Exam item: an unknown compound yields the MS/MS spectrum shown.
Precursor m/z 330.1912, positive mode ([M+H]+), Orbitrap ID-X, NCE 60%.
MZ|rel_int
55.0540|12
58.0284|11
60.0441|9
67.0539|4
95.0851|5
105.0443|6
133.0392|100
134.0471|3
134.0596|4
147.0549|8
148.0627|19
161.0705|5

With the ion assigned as [M+H]+, the free molecule has mass 330.1912 - 1.0073 = 329.1839.
For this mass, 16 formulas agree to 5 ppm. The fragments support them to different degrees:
C12H24ClN9 -1.2 ppm, 89%
C14H27ClF3N3 -1.9 ppm, 81%
C17H23N5O2 -3.8 ppm, 100%
In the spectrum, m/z 58.0284 is attributed to C2H4NO+ from C17H23N5O2, which C12H24ClN9 cannot reproduce.
The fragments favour C17H23N5O2 (-3.8 ppm; RDBE 9).
Breaking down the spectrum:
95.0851 C7H11+, loss of C10H13N5O2
67.0539 C5H7+, loss of C12H17N5O2
60.0441 C2H6NO+, loss of C15H18N4O
58.0284 C2H4NO+, loss of C15H20N4O
55.0540 C4H7+, loss of C13H17N5O2
Fragment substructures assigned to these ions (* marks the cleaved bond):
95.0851 *C1CCCCCC1
60.0441 *CC(=O)N*
58.0284 *CC(=O)N*
The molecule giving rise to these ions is c1(OC)ccc(-c2cn(CC(=O)NC3CCCCCC3)nn2)cn1 (C17H23N5O2).
